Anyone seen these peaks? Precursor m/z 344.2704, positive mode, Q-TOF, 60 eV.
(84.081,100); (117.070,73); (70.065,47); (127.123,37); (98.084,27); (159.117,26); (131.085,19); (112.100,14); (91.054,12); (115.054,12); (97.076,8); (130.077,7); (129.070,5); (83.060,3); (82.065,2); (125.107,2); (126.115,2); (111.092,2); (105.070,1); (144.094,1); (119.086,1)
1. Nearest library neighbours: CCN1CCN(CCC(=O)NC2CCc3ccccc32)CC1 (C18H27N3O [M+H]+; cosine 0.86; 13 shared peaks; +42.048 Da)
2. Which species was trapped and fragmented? [M+H]+
3. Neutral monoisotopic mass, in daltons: 343.2624
4. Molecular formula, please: C21H33N3O
5. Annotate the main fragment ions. 117.070 C9H9+; 84.081 C5H10N+; 70.065 C4H8N+
6. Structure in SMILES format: CCN1CCN(CCC(=O)NC(C)c2ccc3c(c2)CCCC3)CC1
